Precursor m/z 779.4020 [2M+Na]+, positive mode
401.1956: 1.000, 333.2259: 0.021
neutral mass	378.2056
formula	C22H26N4O2
instrument	Bruker timsTOF Pro 2
collision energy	40 eV
ccs	276.8
